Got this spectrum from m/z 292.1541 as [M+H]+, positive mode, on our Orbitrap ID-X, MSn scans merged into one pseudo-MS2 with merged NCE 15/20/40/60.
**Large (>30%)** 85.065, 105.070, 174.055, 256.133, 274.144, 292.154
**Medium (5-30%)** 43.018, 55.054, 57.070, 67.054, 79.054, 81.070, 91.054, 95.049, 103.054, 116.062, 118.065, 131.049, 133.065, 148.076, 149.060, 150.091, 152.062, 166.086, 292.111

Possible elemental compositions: C14H23F2NOS (-0.1 ppm), C16H21NO4 (-0.8 ppm), C9H21N7O2S (-3.2 ppm), C9H18FN7O3 (+4.5 ppm); 10 CHNOPSFCl formulas within 5 ppm
From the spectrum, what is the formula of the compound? C16H21NO4
Neutral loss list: H2O (water) to 274.144, H4O2 (two waters) to 256.133
double_bond_equivalents: 7
Groups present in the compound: carboxylic acid, amide, benzene ring
Proposed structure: C(Cc1cccc(C(=O)O)c1)NC(=O)CC1CCCCO1
